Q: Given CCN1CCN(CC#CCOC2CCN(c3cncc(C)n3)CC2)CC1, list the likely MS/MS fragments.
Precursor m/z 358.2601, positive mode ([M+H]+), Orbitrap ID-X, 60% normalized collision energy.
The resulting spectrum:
Big peaks (30-100%): 70.0648 [C4H8N+]	72.0804 [C4H10N+]	84.0804 [C5H10N+]	122.0710 [C6H8N3+] | Mid-size peaks (5-30%): 58.0648 [C3H8N+]	127.1227 [C7H15N2+]	148.0867 [C8H10N3+]	176.1182 [C10H14N3+]
